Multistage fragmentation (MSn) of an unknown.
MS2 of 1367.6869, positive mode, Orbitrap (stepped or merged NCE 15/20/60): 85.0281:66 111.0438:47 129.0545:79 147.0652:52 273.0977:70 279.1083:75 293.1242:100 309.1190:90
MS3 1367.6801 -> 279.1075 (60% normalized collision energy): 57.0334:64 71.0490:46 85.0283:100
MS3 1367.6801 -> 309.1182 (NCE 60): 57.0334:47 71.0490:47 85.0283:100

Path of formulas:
C65H107O30+ -(C54H88O22)-> C11H19O8+
C65H107O30+ -(C53H86O21)-> C12H21O9+
Which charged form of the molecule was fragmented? [M+H]+. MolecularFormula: C65H106O30. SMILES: CC1OC(OC2C(CO)OC(OCC3OC(OC(=O)C45CCC(C)(C)CC4C4=CCC6C7(C)CCC(OC8OCC(O)C(O)C8OC8OC(CO)C(O)C(O)C8OC8OC(C)C(O)C(O)C8O)C(C)(C)C7CCC6(C)C4(C)CC5)C(O)C(O)C3O)C(O)C2O)C(O)C(O)C1O. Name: Raddeanoside R8.
